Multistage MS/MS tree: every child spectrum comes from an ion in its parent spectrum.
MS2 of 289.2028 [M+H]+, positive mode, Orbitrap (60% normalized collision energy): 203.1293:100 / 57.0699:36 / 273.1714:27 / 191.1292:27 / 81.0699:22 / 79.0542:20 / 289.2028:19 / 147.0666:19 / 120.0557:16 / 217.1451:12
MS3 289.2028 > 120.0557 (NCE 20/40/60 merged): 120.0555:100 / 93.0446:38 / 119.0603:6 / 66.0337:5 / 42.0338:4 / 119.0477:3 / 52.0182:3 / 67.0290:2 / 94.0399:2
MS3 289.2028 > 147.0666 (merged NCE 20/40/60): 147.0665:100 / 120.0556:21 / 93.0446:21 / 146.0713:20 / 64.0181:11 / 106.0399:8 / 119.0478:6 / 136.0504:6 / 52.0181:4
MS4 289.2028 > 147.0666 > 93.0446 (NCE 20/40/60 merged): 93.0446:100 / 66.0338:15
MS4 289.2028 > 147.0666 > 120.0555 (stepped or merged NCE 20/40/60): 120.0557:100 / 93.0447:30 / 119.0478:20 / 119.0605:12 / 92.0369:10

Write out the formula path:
C16H25N4O+ -(C10H19NO)-> C6H6N3+
C16H25N4O+ -(C9H18O)-> C7H7N4+ -(C2H2N2)-> C5H5N2+
C16H25N4O+ -(C9H18O)-> C7H7N4+ -(CHN)-> C6H6N3+
FORMULA	C16H24N4O
SMILES	CC(C)(C)c1cc2c(N3CCC(CO)CC3)nccn2n1
